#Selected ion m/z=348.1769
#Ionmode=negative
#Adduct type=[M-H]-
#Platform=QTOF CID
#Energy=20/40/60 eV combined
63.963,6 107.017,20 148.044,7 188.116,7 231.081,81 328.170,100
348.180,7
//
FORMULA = C15H28FN3O3S
FRAGMENTS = 328.170 C15H26N3O3S-; 231.081 C9H15N2O3S-; 148.044 C5H10NO2S-; 107.017 C3H7O2S-; 63.963 O2S-
NEUTRAL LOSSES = FH (hydrogen fluoride) to 328.170
SMILES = CCCS(=O)(=O)N1CCC(NC(=O)N2CCCC(C)(F)C2)CC1
NAME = 3-fluoro-3-methyl-N-[1-(propane-1-sulfonyl)piperidin-4-yl]piperidine-1-carboxamide
